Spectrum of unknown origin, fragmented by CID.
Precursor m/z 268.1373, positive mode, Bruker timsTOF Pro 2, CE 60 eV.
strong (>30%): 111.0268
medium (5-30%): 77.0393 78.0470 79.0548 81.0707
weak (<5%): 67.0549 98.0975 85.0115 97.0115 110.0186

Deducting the [M+H]+ adduct from the precursor gives 268.1373 - 1.0073 = 267.1300 Da.
The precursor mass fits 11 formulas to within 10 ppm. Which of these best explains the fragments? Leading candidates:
C9H16F3N5O -2.5 ppm, 35%
C14H21NO2S +2.7 ppm, 100%
C10H21NO7 -6.7 ppm, 66%
C11H19F2NO4 +6.8 ppm, 95%
C7H18FN7OS +8.5 ppm, 100%
Rather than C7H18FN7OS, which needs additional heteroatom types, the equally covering C14H21NO2S is selected (+2.7 ppm, RDBE 5).
The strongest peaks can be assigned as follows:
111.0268 C6H7S+, loss of C8H15NO2
81.0707 C6H9+, loss of C8H13NO2S
79.0548 C6H7+, loss of C8H15NO2S
78.0470 C6H6+, loss of C8H16NO2S
77.0393 C6H5+, loss of C8H17NO2S
67.0549 C5H7+, loss of C9H15NO2S
Substructures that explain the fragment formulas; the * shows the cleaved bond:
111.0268 *Cc1ccc(C)s1
81.0707 *CC1(*)CCCC1
79.0548 *CC1(*)CCCC1
67.0549 *C1(*)CCCC1
Result: N-[1-(hydroxymethyl)cyclopentyl]-3-(5-methylthiophen-2-yl)propanamide | C14H21NO2S | Cc1ccc(CCC(=O)NC2(CO)CCCC2)s1
Caveat: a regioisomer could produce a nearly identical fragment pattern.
